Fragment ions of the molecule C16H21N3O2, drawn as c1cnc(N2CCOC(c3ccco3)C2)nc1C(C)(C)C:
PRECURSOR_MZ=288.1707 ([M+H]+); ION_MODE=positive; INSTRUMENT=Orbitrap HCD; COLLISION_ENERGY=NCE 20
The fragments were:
strong (>30%): 206.1289 288.1709
medium (5-30%): 178.1340 220.1446
